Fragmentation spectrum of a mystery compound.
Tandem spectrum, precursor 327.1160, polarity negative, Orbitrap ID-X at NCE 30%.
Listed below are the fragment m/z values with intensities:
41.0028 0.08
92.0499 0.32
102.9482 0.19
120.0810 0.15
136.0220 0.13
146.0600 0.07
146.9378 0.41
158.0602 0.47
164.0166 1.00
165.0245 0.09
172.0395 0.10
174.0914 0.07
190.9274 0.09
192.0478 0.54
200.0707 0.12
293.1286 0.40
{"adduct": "[M-H]-", "formula": "C18H20N2O2S", "smiles": "Cc1ccc(NC(=O)CSCC(=O)Nc2ccccc2)c(C)c1"}
